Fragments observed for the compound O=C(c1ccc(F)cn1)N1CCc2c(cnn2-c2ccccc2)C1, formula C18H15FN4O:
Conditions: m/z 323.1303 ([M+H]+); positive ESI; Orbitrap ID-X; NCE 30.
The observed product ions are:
dominant:
183.092
intermediate:
323.130 171.092 153.046
minor:
182.084 142.030
